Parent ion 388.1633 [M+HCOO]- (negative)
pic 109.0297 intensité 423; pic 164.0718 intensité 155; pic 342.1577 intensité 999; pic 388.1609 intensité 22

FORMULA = C17H21N5O3
PRECURSOR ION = C18H22N5O5-
NEUTRAL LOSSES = CH2O2 (formic acid from the adduct) to 342.1577
SMILES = O=C(NCc1nnc2n1CCCC2)NCC1COc2ccccc2O1
INSTRUMENT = Bruker timsTOF Pro 2
COLLISION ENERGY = 20 eV
CCS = 195.4
